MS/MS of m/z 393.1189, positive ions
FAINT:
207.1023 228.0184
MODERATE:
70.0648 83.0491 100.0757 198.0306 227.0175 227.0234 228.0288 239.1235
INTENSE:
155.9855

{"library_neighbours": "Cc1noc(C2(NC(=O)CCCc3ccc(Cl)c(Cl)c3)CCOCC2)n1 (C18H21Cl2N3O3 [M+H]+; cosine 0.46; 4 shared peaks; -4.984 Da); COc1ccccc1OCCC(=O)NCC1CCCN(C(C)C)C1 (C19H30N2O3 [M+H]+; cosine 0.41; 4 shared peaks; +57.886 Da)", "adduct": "[M+Na]+", "formula": "C17H23ClN2O5", "fragments": "155.9855 C6H3ClNO2+, 100.0757 C5H10NO+, 83.0491 C5H7O+", "smiles": "CC(C)Oc1ncc(C(=O)N(CCC(=O)O)C2CCOCC2)cc1Cl", "instrument": "Bruker timsTOF Pro 2", "collision_energy": "40 eV", "ccs": "203.7"}
